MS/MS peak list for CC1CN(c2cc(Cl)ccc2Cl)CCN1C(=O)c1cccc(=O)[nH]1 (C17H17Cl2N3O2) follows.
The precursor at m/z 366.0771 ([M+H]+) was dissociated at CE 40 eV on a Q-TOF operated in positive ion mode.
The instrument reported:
94.0291 100
112.0402 10
121.0404 53
122.0243 61
148.0403 5
162.0555 2
165.0669 87
167.0507 4
179.0830 3
188.0039 5
200.0035 3
202.0190 13
205.0980 15
245.0610 5
309.0194 34
323.0353 4
Collision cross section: 184.4
